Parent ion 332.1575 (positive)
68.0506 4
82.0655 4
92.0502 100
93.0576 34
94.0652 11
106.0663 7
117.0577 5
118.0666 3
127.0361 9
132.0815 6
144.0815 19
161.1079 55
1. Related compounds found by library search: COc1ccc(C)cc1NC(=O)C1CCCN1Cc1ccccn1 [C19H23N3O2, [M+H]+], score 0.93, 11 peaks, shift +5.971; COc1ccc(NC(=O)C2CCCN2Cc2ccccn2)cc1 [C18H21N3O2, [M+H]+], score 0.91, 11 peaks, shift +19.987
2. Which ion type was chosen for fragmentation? [M+H]+
3. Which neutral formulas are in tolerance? C18H19F2N3O (+1.8 ppm), C13H22FN5O2S (+7.2 ppm), C15H23F2N3OS (-8.4 ppm); 42 CHNOPSFCl formulas within 10 ppm
4. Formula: C18H19F2N3O
5. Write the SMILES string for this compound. c1(CNC(=O)C2CCCN2Cc2ccccn2)cc(F)ccc1F
6. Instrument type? Bruker timsTOF Pro 2
7. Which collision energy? 60 eV
8. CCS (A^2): 177.1
